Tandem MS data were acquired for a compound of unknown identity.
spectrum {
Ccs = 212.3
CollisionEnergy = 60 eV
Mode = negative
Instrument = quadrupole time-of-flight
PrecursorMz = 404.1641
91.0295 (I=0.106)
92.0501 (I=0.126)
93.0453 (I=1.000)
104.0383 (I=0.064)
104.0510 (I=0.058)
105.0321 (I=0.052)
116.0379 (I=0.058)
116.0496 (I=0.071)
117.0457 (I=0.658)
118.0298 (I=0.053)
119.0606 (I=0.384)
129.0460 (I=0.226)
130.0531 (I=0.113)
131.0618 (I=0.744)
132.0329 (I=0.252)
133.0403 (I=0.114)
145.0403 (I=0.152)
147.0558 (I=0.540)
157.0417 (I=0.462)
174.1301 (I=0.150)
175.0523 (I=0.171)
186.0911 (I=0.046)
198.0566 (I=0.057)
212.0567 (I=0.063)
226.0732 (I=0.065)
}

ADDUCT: [M-H]-
FORMULA: C23H23N3O4
SMILES: CC(C)c1ccc(N2CCC(C(=O)OCc3cc(=O)n4ccccc4n3)C2=O)cc1
NAME: {4-oxo-4H-pyrido[1,2-a]pyrimidin-2-yl}methyl 2-oxo-1-[4-(propan-2-yl)phenyl]pyrrolidine-3-carboxylate
